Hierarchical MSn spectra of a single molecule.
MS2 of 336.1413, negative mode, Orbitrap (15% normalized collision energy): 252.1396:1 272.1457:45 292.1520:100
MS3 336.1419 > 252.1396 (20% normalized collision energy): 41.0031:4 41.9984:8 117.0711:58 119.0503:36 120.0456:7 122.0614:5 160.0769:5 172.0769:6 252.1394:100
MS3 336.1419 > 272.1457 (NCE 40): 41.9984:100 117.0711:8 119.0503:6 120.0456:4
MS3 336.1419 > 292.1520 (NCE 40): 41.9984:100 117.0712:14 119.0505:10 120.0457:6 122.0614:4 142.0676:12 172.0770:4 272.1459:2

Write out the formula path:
C18H20F2NO3- -(CH2F2O2)-> C17H18NO-
C18H20F2NO3- -(CHFO2)-> C17H19FNO-
C18H20F2NO3- -(CO2)-> C17H20F2NO-
Which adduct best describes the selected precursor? [M-H]-
Determine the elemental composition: C18H21F2NO3
Compound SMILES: O=C(C1CCC(F)(F)CC1)N1CCC(C(=O)O)(c2ccccc2)C1
